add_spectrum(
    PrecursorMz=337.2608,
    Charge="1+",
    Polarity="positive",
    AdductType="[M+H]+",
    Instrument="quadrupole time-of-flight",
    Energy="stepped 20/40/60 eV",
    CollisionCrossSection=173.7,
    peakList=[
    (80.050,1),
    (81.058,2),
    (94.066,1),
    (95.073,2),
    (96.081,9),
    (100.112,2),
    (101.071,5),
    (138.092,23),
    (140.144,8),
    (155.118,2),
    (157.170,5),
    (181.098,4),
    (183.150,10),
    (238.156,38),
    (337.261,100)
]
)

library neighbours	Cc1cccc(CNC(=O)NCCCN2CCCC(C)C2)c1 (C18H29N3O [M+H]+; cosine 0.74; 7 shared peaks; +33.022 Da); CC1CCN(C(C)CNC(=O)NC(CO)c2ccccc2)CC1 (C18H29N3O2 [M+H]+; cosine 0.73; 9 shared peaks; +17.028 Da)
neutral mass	336.2525
formula	C18H32N4O2
fragments	238.156 C12H20N3O2+; 183.150 C10H19N2O+; 140.144 C9H18N+; 138.092 C8H12NO+; 96.081 C6H10N+
smiles	Cc1noc(C)c1C(C)CNC(=O)NCC(C)N1CCC(C)CC1
name	3-[2-(3,5-dimethyl-1,2-oxazol-4-yl)propyl]-1-[2-(4-methylpiperidin-1-yl)propyl]urea
